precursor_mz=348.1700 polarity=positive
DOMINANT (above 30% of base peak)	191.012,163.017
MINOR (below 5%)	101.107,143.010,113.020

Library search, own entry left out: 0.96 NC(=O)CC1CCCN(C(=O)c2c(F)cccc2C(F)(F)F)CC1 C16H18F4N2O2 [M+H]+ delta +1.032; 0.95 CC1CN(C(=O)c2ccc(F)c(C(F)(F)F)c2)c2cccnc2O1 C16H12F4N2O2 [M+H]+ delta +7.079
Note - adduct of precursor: [M+H]+
Elemental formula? C16H21F4N3O
Fragment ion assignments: 191.012 C8H3F4O+
Does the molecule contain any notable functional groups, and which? amide, tertiary amine, benzene ring, piperazine, trifluoromethyl, aryl fluoride
Connectivity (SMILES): CC(CNC(=O)c1ccc(F)c(C(F)(F)F)c1)N1CCN(C)CC1
Instrument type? Bruker timsTOF Pro 2
CE: 60 eV
Collision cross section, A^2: 179.0
